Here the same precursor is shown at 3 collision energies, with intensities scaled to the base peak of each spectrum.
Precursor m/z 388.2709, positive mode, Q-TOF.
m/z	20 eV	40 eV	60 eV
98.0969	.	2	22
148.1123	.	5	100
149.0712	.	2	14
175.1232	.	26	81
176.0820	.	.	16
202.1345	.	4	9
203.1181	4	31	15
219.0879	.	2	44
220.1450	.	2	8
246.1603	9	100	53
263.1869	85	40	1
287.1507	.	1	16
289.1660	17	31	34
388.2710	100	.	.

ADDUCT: [M+H]+
FRAGMENTS: 289.1660 C15H21N4O2+; 287.1507 C15H19N4O2+; 263.1869 C14H23N4O+; 246.1603 C14H20N3O+; 219.0879 C10H11N4O2+; 203.1181 C12H15N2O+; 176.0820 C9H10N3O+; 175.1232 C11H15N2+
FORMULA: C21H33N5O2
SMILES: CC1CCCN(c2cc(C(=O)NCCNC(=O)NC3CCCCC3)ccn2)C1
